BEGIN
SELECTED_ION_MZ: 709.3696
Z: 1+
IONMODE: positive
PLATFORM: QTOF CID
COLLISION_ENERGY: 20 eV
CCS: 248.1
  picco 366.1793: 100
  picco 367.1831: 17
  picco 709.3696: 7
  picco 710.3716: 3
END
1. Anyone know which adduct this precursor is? [2M+Na]+
2. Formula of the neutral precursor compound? C19H25N3O3
